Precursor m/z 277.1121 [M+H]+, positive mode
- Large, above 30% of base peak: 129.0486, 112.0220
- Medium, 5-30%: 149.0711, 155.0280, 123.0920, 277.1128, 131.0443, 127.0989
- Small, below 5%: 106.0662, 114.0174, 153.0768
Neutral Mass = 276.1045
Candidate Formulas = C8H19F2N2O4P (-0.8 ppm), C13H16N4OS (+1.2 ppm), C11H18FN2O3P (+3.3 ppm), C10H14F6N2 (-4.7 ppm); 24 CHNOPSFCl formulas within 10 ppm
Formula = C13H16N4OS
Fragments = 155.0280 C6H7N2OS+, 149.0711 C8H9N2O+, 129.0486 C5H9N2S+, 123.0920 C7H11N2+, 112.0220 C5H6NS+, 106.0662 C7H8N+
Smiles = c1(CNC(=O)NC(C)c2ccncc2)csc(C)n1
Instrument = Bruker timsTOF Pro 2
Collision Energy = 20 eV
Ccs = 162.2
